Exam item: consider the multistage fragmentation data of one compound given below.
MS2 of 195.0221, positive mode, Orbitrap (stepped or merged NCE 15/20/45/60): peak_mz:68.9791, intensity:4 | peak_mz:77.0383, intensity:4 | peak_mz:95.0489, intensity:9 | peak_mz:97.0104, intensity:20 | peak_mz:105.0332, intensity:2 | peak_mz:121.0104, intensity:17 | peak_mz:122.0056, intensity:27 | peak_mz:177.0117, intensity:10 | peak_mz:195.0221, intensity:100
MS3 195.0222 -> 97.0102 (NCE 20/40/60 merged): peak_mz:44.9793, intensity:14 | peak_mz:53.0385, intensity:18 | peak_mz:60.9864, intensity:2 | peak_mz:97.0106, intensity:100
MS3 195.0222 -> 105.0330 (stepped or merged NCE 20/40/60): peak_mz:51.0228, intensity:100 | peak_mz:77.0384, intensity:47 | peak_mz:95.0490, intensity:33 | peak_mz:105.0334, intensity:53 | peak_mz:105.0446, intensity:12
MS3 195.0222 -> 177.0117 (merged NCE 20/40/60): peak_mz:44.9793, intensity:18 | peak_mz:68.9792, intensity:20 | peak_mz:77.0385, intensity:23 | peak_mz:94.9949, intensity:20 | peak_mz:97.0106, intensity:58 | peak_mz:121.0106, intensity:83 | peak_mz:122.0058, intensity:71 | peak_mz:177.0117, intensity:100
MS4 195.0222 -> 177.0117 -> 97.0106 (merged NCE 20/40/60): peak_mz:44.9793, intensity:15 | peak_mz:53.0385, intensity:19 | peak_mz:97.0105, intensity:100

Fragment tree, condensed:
C8H7N2O2S+ -(H2O)-> C8H5N2OS+
Precursor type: [M+H]+
Candidate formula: C8H6N2O2S
SMILES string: O=C(O)c1cc(-c2cccs2)[nH]n1
